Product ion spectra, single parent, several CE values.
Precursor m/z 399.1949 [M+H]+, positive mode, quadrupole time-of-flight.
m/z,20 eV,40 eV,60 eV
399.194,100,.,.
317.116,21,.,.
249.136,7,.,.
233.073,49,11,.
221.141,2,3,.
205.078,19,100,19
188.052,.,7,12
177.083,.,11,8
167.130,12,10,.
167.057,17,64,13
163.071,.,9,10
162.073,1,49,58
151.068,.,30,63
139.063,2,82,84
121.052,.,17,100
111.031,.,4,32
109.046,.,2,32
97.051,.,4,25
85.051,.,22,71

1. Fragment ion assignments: 317.116 C14H14FN6O2+, 233.073 C12H10FN2O2+, 205.078 C11H10FN2O+, 188.052 C11H7FNO+, 177.083 C10H10FN2+, 151.068 C8H8FN2+, 109.046 C7H6F+, 85.051 C2H5N4+
2. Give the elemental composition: C20H23FN6O2
3. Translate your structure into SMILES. Cc1cc(-c2noc(CCC(=O)Nc3ncn(C4CCCCC4)n3)n2)ccc1F
